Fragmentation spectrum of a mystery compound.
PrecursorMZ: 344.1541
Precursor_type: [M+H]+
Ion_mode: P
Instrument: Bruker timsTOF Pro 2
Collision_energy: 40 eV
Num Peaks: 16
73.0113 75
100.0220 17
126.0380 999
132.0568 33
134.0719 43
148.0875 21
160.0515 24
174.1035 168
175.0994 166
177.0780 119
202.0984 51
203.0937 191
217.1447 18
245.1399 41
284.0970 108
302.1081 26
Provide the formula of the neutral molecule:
C17H21N5OS
Give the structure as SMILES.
Cc1cc(C(=O)NC(C)c2ncc(C)s2)c2cnn(C(C)C)c2n1
Name:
6-methyl-N-[1-(5-methyl-1,3-thiazol-2-yl)ethyl]-1-(propan-2-yl)-1H-pyrazolo[3,4-b]pyridine-4-carboxamide
